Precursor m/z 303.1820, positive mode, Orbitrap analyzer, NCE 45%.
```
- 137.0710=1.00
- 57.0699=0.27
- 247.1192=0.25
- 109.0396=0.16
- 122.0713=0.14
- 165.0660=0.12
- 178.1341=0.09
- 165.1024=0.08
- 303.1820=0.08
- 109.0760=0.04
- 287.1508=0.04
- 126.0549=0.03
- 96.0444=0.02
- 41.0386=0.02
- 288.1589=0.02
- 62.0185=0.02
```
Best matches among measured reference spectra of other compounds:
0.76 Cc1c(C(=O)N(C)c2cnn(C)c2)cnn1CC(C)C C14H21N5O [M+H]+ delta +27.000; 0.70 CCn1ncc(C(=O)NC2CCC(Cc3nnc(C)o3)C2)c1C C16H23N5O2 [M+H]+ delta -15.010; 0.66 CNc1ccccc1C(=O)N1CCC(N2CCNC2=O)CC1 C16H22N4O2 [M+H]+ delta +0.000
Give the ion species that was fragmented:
[M+H]+
MolecularFormula:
C16H22N4O2
Main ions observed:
247.1192 C12H15N4O2+, 137.0710 C7H9N2O+, 122.0713 C6H8N3+, 109.0396 C5H5N2O+, 57.0699 C4H9+
Translate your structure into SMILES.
COc1ccc(N(C)C(=O)c2cc(C(C)(C)C)nn2C)cn1
